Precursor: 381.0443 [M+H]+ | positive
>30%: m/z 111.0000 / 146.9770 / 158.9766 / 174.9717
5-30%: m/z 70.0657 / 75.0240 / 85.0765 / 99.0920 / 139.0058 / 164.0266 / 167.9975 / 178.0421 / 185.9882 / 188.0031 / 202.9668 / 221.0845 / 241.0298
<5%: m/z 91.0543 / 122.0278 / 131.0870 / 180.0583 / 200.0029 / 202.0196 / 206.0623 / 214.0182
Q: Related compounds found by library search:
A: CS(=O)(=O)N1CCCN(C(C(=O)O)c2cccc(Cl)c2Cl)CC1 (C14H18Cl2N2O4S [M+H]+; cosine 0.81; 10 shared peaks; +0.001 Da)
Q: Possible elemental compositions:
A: C14H18Cl2N2O4S (+1.6 ppm), C17H16O6S2 (-4.8 ppm), C14H17FO7S2 (-7.8 ppm), C12H17ClF3O6P (-8.7 ppm), C17H12Cl2F2N4 (-9.7 ppm); 202 CHNOPSFCl formulas within 10 ppm
Q: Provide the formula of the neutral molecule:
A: C14H18Cl2N2O4S
Q: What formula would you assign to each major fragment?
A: 202.9668 C8H5Cl2O2+, 185.9882 C8H6Cl2N+, 174.9717 C7H5Cl2O+, 158.9766 C7H5Cl2+, 146.9770 C6H5Cl2+, 111.0000 C6H4Cl+, 99.0920 C5H11N2+, 70.0657 C4H8N+
Q: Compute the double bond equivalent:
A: 6
Q: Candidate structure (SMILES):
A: CC1CN(C(C(=O)O)c2cccc(Cl)c2Cl)CCN1S(C)(=O)=O
Q: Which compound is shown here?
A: 2-(2,3-dichlorophenyl)-2-[(3R)-4-methanesulfonyl-3-methylpiperazin-1-yl]acetic acid
Q: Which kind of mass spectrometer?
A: Bruker timsTOF Pro 2
Q: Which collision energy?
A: 60 eV
Q: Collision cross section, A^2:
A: 179.9
